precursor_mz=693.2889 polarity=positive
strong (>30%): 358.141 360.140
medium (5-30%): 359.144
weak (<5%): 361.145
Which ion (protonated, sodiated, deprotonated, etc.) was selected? [2M+Na]+. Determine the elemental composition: C16H22ClN5O. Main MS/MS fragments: 358.141 C16H22ClN5NaO+. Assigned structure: Cc1nn(CC(=O)N2CCCCC2Cn2cccn2)c(C)c1Cl. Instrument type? Bruker timsTOF Pro 2. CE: 20/40/60 eV combined. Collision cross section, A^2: 246.3.
